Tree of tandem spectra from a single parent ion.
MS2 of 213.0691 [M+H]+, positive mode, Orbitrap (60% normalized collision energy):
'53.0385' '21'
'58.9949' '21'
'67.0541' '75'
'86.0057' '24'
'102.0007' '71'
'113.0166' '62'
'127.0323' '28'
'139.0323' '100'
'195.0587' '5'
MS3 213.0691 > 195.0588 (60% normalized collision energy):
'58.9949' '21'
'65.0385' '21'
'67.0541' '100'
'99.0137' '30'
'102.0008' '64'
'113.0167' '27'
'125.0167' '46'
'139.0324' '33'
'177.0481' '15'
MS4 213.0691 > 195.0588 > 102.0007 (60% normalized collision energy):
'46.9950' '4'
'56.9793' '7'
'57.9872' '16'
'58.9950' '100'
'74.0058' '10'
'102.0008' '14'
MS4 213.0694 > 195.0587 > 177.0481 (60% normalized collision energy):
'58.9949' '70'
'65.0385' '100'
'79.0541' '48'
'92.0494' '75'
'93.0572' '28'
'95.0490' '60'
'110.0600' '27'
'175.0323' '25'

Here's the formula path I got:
C9H13N2O2S+ -(H2O)-> C9H11N2OS+ -(H2O)-> C9H9N2S+
formula	C9H12N2O2S
smiles	O=C(O)C1CCCN(c2nccs2)C1
name	1-(thiazol-2-yl)piperidine-3-carboxylic acid
